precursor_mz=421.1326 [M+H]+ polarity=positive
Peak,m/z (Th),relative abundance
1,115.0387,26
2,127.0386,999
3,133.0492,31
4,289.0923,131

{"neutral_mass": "420.1268", "formula": "C17H24O12", "precursor_ion": "C17H25O12+", "smiles": "c1cc(=O)c(OC2OC(COC3OCC(O)(CO)C3O)C(O)C(O)C2O)c(C)o1", "instrument": "Orbitrap ID-X", "collision_energy": "20% (normalized)"}
